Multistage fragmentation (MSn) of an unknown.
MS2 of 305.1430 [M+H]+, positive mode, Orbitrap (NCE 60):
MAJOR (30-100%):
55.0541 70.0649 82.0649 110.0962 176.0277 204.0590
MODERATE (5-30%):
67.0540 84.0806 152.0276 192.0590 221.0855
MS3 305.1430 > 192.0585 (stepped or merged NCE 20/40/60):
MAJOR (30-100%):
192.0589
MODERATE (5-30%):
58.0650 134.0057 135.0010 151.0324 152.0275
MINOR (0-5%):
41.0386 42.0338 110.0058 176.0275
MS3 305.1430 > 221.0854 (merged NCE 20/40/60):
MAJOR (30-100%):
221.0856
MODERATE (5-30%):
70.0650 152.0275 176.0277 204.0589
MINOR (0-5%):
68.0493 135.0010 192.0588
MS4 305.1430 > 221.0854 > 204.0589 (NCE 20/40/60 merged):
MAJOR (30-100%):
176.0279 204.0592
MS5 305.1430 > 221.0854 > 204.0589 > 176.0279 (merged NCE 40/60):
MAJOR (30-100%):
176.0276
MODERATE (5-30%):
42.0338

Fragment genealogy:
C15H21N4OS+ -(C6H11NO)-> C9H10N3S+
C15H21N4OS+ -(C5H8O)-> C10H13N4S+ -(H3N)-> C10H10N3S+ -(C2H4)-> C8H6N3S+
Question: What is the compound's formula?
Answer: C15H20N4OS
Question: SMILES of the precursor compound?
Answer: c1nc(NC2CCN(C3CCOCC3)C2)c2sccc2n1
